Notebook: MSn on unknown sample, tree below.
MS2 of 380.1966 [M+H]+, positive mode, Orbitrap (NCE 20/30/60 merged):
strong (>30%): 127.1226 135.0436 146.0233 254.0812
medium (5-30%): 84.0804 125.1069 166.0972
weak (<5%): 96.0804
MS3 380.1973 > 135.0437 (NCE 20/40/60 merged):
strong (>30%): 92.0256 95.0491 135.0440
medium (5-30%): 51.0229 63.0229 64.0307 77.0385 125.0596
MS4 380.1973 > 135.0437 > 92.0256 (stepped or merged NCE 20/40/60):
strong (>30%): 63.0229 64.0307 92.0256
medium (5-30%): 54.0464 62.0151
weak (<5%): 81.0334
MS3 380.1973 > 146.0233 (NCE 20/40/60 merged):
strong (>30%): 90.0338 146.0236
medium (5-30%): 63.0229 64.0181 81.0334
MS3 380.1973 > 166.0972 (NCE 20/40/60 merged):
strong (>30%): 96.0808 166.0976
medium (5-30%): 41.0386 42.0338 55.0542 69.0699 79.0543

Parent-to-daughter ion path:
C22H26N3O3+ -(C14H19N3O)-> C8H7O2+ -(C2H3O)-> C6H4O+
C22H26N3O3+ -(C14H22N2O)-> C8H4NO2+
Formula	C22H25N3O3
Smiles	c1(C(=O)Nc2ccccc2C(=O)N2CCN3CCCC3C2)ccc(OC)cc1
